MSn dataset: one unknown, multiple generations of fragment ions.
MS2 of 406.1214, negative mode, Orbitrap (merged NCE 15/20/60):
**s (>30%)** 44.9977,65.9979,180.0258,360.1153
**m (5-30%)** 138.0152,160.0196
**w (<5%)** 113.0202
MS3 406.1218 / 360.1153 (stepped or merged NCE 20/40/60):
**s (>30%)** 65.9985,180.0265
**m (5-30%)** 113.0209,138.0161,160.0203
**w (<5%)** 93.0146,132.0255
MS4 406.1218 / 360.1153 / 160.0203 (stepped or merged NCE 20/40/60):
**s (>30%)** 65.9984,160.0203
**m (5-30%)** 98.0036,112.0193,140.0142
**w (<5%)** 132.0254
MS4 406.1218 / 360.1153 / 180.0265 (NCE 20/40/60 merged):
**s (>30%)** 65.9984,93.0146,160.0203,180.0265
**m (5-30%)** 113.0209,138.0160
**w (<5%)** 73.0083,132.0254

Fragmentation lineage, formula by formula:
C19H18F2N3O5-, minus CH2O2 gives C18H16F2N3O3-, minus C9H13FN2O2 gives C9H3FNO-
C19H18F2N3O5-, minus CH2O2 gives C18H16F2N3O3-, minus C9H12N2O2 gives C9H4F2NO-
{"adduct": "[M+HCOO]-", "formula": "C18H17F2N3O3", "smiles": "Cc1noc(C)c1CCC(=O)NCc1cc(-c2ccc(F)cc2F)on1"}
